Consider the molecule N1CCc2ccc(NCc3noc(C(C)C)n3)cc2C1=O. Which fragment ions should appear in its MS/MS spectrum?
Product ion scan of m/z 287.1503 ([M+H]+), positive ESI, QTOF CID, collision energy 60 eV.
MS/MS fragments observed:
BIG PEAKS [>30%] at m/z 118.0654, 117.0577, 91.0548, 104.0582, 130.0656, 103.0548, 77.0392, 146.0610, 175.0870.
MID-SIZE PEAKS [5-30%] at m/z 132.0813, 105.0706, 157.0763, 89.0392, 78.0466, 116.0508, 120.0811, 79.0545, 170.0724, 115.0547.
